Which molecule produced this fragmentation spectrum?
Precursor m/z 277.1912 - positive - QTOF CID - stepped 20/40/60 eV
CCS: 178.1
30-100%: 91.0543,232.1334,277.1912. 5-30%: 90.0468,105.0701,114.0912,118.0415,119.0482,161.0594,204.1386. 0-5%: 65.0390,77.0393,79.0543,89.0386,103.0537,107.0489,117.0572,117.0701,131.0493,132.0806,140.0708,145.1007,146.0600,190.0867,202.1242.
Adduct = [M+H]+
Neutral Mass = 276.1838
Neutral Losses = C2H7N (dimethylamine or ethylamine) to 232.1334
Formula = C16H24N2O2
Rdbe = 6
Name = dimethyl({[4-(6-methyl-1,4-oxazepane-4-carbonyl)phenyl]methyl})amine
Smiles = c1(C(=O)N2CCOCC(C)C2)ccc(CN(C)C)cc1
